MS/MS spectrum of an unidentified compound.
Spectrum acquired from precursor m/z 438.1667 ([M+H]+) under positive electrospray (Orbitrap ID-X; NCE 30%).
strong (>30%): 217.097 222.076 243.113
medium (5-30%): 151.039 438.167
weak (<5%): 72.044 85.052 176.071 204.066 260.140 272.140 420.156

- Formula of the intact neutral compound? C23H23N3O6
- Connectivity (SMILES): CCOc1ccc(-c2ccc(=O)n(CCNC(=O)COc3ccc4c(c3)OCO4)n2)cc1
